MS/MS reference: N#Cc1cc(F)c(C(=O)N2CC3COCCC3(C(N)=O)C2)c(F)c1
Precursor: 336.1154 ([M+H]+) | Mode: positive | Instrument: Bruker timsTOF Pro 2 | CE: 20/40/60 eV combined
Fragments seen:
strong (>30%): 166.011 291.095
medium (5-30%): 138.015 336.116
weak (<5%): 88.018 91.055 109.065 153.103 259.068
Ion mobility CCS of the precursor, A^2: 173.9
